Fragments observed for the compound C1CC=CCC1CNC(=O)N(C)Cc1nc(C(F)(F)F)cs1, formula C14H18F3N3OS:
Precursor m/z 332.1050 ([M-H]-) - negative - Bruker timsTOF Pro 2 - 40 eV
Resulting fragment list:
<pre>
81.976;30,
131.972;11 <C4F2NS->,
151.979;52 <C4HF3NS->,
195.998;25 <C7H3FN3OS->,
197.006;100,
277.071;3 <C13H12FN3OS->,
292.094;55 <C14H15FN3OS->,
293.090;3
</pre>
CCS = 172.8
